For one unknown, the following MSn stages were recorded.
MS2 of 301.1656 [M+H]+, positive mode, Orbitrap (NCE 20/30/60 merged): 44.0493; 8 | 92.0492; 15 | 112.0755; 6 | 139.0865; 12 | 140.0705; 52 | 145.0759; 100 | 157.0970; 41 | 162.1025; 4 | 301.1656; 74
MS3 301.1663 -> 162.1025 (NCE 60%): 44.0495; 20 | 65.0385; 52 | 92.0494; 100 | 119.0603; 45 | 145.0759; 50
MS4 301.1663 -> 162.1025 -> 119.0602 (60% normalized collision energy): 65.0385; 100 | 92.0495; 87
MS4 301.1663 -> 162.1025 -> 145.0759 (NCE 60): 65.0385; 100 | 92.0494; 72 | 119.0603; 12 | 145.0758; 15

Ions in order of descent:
C16H21N4O2+ -(C7H9NO2)-> C9H12N3+ -(C2H5N)-> C7H7N2+
C16H21N4O2+ -(C7H9NO2)-> C9H12N3+ -(H3N)-> C9H9N2+
Formula	C16H20N4O2
Smiles	CC(NC(=O)C1CCN(C)C(=O)C1)c1nc2ccccc2[nH]1
Name	N-[(1S)-1-(1H-1,3-benzodiazol-2-yl)ethyl]-1-methyl-2-oxopiperidine-4-carboxamide
